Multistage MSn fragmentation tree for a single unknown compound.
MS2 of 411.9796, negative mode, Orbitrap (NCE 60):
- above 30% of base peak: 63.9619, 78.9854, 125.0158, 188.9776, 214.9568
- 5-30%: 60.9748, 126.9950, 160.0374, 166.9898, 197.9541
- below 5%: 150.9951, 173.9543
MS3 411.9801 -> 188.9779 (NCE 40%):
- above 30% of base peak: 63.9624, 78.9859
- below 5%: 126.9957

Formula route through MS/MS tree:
C15H11Cl2F3NO3S- -(C8H5ClF3NO)-> C7H6ClO2S-
How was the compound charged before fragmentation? [M+Cl]-. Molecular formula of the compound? C15H11ClF3NO3S. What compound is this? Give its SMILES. Clc1ccc(S(=O)(=O)CC(=O)Nc2ccc(C(F)(F)F)cc2)cc1.
